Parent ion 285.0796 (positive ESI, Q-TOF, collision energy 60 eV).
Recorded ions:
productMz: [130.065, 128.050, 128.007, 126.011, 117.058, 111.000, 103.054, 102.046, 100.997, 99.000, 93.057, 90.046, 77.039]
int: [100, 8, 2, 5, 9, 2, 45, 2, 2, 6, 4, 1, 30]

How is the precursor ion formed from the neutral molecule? [M+H]+
Mass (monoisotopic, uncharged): 284.0716
Which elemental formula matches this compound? C16H13ClN2O
In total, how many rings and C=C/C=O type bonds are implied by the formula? 11
Structure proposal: O=C(Cc1c[nH]c2ccccc12)Nc1ccc(Cl)cc1
